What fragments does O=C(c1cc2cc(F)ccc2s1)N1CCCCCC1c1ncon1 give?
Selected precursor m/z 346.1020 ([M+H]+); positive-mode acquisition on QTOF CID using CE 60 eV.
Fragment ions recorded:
[
107.0295 | 100
151.0015 | 93
178.9963 | 86
]
